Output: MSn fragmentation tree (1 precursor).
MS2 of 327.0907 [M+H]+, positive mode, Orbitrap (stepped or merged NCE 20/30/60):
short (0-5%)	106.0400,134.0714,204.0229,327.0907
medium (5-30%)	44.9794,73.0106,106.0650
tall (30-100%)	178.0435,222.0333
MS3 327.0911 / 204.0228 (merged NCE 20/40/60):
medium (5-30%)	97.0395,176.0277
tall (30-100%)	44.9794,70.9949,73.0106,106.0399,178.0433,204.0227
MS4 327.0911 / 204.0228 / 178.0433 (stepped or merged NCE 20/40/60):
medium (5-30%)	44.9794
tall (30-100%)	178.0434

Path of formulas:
C16H15N4O2S+, minus C7H9NO gives C9H6N3OS+
1. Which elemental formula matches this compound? C16H14N4O2S
2. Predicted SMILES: Cc1nc(-c2ncccn2)sc1C(=O)OC(C)c1ccncc1
